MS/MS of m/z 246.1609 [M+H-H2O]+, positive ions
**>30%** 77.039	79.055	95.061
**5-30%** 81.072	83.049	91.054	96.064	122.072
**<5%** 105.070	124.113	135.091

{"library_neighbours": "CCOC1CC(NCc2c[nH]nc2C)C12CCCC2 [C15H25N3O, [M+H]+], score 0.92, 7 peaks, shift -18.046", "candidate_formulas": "C11H22FN3O3 (-1.3 ppm), C14H21N3O2 (+3.1 ppm), C7H18FN9O (+8.9 ppm); 8 CHNOPSFCl formulas within 10 ppm", "formula": "C14H21N3O2", "precursor_ion": "C14H20N3O+", "fragments": "95.061 C5H7N2+; 79.055 C6H7+; 77.039 C6H5+", "smiles": "C1CC2CC1C(NC(=O)Cc1cc(C)[nH]n1)C2CO", "instrument": "Bruker timsTOF Pro 2", "collision_energy": "60 eV", "ccs": "154.3"}
